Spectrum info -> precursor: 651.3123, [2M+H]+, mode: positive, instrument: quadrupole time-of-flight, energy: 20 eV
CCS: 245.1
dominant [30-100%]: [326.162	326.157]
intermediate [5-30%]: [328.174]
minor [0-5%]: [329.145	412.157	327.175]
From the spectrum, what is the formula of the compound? C17H19N5O2
What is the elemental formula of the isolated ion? C34H39N10O4+
Note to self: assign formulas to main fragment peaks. 326.162 C17H20N5O2+
